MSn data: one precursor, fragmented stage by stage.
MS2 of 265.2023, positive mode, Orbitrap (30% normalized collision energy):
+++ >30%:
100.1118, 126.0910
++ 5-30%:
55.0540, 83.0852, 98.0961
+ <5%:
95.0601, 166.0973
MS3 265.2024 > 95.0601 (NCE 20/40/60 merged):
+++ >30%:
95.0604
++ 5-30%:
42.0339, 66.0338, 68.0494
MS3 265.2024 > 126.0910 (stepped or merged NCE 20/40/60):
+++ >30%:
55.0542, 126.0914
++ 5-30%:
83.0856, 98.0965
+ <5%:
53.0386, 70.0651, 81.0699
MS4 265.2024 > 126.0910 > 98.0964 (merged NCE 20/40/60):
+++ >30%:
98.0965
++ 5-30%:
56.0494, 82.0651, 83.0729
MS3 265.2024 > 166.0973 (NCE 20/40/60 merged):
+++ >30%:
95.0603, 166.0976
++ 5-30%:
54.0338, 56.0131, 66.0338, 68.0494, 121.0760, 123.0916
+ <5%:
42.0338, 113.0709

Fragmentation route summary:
C14H25N4O+ -(C9H18N2O)-> C5H7N2+
C14H25N4O+ -(C7H13N3)-> C7H12NO+ -(CO)-> C6H12N+
C14H25N4O+ -(C6H13N)-> C8H12N3O+
- Adduct: [M+H]+
- Top-ranked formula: C14H24N4O
- SMILES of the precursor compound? Cc1[nH]ncc1CCCNC(=O)N1CCCCC1C
